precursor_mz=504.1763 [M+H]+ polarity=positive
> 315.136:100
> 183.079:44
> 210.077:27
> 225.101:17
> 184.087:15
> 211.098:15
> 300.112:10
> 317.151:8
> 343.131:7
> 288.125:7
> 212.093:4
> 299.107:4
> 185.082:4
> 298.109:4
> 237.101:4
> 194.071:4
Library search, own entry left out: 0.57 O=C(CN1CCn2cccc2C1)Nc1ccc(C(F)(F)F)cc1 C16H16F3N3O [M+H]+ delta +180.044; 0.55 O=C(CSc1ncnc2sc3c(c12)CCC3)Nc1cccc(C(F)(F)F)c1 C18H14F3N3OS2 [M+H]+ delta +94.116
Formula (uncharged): C26H20F3N7O
The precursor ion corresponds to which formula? C26H21F3N7O+
Which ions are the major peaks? 298.109 C18H12N5+, 212.093 C11H10N5+, 210.077 C11H8N5+
Annotation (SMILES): Cc1ccc(C(=O)Nc2cccc(C(F)(F)F)c2)cc1Nc1nc(-c2cccnc2)nc2nn(C)cc12
What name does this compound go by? NVP-BHG712 isomer
Instrument: Orbitrap ID-X
CE: 60% (normalized)
